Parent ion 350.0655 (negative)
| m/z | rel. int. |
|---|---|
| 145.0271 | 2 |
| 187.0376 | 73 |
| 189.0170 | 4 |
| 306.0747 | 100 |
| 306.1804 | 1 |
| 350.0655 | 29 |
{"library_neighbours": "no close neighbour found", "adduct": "[M-H]-", "neutral_mass": "351.0718", "formula": "C17H12F3NO4", "fragments": "306.0747 C16H11F3NO2-; 187.0376 C9H6F3O-", "neutral_losses": "CO2 (carbon dioxide) to 306.0747", "smiles": "O=C(O)C1CN(C(=O)c2cccc(C(F)(F)F)c2)c2ccccc2O1", "name": "4-[3-(trifluoromethyl)benzoyl]-3,4-dihydro-2H-1,4-benzoxazine-2-carboxylic acid", "instrument": "Bruker timsTOF Pro 2", "collision_energy": "20 eV", "ccs": "174.4"}
